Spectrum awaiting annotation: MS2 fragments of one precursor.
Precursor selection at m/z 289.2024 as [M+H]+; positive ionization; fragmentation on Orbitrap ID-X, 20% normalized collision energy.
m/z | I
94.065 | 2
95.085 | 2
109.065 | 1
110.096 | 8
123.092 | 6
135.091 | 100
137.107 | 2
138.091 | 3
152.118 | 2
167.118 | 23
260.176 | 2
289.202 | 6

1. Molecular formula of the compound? C16H24N4O
2. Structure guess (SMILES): Cn1ncc(C2CC2)c1CNC(=O)C1NCC12CCCC2
